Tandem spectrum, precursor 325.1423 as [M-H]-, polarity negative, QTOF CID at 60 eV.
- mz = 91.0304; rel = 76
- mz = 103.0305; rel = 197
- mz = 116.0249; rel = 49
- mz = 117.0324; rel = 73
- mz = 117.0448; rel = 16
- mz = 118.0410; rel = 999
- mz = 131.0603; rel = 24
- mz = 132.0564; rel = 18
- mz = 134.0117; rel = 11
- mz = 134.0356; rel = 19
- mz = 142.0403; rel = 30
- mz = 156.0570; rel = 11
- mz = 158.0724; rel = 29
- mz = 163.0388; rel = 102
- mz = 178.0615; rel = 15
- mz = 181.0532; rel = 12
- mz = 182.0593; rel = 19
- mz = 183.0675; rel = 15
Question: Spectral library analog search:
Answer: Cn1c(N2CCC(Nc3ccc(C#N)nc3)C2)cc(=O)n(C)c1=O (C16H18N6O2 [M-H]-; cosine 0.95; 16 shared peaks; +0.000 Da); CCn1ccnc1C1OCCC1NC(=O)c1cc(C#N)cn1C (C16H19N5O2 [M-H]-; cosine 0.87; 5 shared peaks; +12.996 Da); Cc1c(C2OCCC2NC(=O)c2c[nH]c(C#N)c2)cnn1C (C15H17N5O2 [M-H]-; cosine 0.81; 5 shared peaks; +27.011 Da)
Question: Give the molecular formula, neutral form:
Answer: C16H18N6O2
Question: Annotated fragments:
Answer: 118.0410 C6H4N3-; 103.0305 C6H3N2-; 91.0304 C5H3N2-
Question: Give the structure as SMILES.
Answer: C1CN(c2cc(=O)n(C)c(=O)n2C)CC1Nc1ccnc(C#N)c1
